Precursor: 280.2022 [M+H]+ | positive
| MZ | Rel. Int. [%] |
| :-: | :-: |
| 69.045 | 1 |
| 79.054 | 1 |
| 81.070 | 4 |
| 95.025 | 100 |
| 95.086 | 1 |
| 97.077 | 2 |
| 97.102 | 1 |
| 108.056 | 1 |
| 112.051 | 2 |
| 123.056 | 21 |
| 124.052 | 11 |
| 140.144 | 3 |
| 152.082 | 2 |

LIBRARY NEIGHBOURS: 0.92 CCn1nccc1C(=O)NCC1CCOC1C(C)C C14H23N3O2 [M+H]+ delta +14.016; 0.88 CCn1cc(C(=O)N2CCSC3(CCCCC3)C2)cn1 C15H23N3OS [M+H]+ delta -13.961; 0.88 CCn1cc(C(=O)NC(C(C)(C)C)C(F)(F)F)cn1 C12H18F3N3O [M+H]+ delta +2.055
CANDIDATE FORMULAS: C15H25N3O2 (+0.9 ppm), C8H25N9S (-1.6 ppm), C14H30ClNO2 (-5.7 ppm), C13H24F3N3 (+9.6 ppm); 8 CHNOPSFCl formulas within 10 ppm
FORMULA: C15H25N3O2
SMILES: CCn1nccc1C(=O)NCC1CCOC1C(C)(C)C
INSTRUMENT: Bruker timsTOF Pro 2
COLLISION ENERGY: 40 eV
CCS: 173.6
